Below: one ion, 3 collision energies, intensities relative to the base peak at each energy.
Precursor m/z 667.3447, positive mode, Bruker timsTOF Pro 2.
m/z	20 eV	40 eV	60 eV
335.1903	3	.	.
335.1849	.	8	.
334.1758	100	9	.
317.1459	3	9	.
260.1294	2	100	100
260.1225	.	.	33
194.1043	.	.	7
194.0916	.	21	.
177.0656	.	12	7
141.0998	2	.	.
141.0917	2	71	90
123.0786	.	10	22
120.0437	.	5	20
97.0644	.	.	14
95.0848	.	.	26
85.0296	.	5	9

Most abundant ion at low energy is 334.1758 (C17H24N3O4+); at high energy it is 260.1294 (C15H18NO3+).
adduct: [2M+H]+
formula: C17H23N3O4
name: N-{4-[(carbamoylmethyl)carbamoyl]phenyl}-3-(oxan-2-yl)propanamide
smiles: NC(=O)CNC(=O)c1ccc(NC(=O)CCC2CCCCO2)cc1
